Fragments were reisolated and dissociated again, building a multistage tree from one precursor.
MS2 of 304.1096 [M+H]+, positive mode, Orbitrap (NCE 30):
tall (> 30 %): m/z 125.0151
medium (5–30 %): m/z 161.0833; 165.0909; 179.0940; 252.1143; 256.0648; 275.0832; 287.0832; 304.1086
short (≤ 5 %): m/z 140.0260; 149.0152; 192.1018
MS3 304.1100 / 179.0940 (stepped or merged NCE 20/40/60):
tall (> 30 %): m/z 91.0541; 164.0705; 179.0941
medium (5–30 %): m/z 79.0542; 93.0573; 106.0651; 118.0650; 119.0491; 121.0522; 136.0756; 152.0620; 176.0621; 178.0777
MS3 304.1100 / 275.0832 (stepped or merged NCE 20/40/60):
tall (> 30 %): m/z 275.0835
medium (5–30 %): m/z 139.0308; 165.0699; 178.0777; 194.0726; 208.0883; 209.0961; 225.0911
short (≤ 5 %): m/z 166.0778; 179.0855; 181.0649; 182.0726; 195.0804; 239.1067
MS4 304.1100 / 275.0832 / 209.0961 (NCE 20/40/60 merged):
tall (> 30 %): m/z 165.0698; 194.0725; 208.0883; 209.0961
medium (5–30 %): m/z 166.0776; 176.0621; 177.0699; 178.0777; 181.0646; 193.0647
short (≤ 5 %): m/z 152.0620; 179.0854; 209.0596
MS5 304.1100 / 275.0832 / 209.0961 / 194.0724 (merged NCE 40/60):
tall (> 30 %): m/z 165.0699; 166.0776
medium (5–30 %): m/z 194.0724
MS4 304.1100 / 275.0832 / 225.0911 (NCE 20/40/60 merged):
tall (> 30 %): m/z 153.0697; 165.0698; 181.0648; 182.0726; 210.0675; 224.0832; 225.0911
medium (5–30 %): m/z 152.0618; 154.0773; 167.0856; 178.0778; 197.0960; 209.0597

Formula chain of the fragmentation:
C17H19ClNO2+, minus C7H6Cl gives C10H13NO2+
C17H19ClNO2+, minus CH3N gives C16H16ClO2+, minus CH3ClO gives C15H13O+, minus CH3 gives C14H10O+
C17H19ClNO2+, minus CH3N gives C16H16ClO2+, minus CH3Cl gives C15H13O2+
Formula	C17H18ClNO2
Smiles	COc1cc2c(cc1OC)C(c1ccc(Cl)cc1)NCC2
